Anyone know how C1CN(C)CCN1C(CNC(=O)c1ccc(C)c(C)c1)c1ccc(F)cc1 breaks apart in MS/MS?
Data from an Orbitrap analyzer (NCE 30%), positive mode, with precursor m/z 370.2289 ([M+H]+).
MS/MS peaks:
101.1069(9) [C5H13N2+], 133.0644(100) [C9H9O+], 270.1289(26) [C17H17FNO+]
